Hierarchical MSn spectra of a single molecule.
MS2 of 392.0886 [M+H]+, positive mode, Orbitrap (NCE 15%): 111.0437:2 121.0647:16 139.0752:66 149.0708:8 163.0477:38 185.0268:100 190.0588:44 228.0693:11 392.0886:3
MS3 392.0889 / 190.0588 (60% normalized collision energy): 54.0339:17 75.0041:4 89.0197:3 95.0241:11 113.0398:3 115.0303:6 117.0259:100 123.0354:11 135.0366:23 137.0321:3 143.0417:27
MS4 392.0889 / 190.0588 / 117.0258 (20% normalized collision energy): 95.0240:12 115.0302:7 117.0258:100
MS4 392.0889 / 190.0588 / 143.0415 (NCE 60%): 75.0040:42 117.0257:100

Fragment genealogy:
C15H17F3N3O4S+, minus C8H10O4S gives C7H7F3N3+, minus C3H4FN gives C4H3F2N2+
C15H17F3N3O4S+, minus C8H10O4S gives C7H7F3N3+, minus CH2FN gives C6H5F2N2+
formula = C15H16F3N3O4S
smiles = CCOc1cccc(S(=O)(=O)NC(=O)C(C)n2ccc(C(F)(F)F)n2)c1
